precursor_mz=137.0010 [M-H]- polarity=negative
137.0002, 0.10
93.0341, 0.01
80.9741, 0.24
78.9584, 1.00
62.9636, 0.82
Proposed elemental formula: C3H7O4P. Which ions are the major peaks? 80.9741 H2O3P-; 78.9584 O3P-; 62.9636 O2P-. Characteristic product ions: 78.9584 = metaphosphate. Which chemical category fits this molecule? Organic acids and derivatives > Organic phosphonic acids and derivatives > Organic phosphonic acids. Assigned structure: CC1OC1P(=O)(O)O. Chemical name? Fosfomycin. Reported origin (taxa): Streptomyces wedmorensis, Streptomyces fradiae and others. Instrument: Orbitrap ID-X. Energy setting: NCE 30%.
